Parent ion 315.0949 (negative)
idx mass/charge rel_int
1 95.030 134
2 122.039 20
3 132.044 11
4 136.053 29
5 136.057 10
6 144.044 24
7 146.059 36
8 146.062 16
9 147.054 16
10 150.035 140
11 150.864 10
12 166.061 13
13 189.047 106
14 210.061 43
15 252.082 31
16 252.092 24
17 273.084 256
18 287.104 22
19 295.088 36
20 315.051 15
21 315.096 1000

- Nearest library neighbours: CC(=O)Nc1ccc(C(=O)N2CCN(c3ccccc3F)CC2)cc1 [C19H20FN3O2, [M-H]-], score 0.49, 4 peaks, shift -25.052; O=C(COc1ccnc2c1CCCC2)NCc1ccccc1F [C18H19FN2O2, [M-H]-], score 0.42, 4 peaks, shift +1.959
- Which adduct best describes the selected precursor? [M-H]-
- Formula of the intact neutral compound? C17H14F2N2O2
- Exercise: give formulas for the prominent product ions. 273.084 C15H11F2N2O-; 189.047 C10H6FN2O-; 95.030 C6H4F-
- Annotation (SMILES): O=C1CC(c2ccc(F)cc2)NC(=O)N1Cc1ccccc1F
- Instrument: Bruker timsTOF Pro 2
- CE: 20/40/60 eV combined
- CCS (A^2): 172.1
